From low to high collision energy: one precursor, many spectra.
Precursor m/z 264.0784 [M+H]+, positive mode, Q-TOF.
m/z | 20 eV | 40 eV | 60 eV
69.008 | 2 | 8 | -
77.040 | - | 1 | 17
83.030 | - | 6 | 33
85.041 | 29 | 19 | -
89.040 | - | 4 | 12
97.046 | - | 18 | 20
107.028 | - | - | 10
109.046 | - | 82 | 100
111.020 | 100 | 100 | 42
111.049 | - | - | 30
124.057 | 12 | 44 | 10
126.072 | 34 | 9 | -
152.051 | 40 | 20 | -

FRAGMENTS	152.051 C8H7FNO+; 126.072 C7H9FN+; 124.057 C7H7FN+; 111.049 C6H6FN+; 109.046 C7H6F+; 97.046 C6H6F+; 85.041 C3H5N2O+
FORMULA	C12H10FN3O3
SMILES	Cc1cc(F)cc(NC(=O)C(=O)Nc2ccon2)c1
